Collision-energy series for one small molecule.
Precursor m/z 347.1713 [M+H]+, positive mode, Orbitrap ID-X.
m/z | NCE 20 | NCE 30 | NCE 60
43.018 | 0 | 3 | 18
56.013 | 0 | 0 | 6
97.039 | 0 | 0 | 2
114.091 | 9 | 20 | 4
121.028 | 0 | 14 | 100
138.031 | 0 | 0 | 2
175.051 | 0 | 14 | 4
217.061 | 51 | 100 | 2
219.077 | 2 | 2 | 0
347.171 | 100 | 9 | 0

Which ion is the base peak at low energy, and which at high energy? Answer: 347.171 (C17H23N4O4+) and 121.028 (C7H5O2+), respectively.
Q: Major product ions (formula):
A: 217.061 C11H9N2O3+, 175.051 C9H7N2O2+, 121.028 C7H5O2+, 114.091 C6H12NO+, 43.018 C2H3O+
Q: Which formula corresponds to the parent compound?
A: C17H22N4O4
Q: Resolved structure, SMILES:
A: Cc1nc(COc2ccccc2C(=O)NCC2CN(C)CCO2)no1
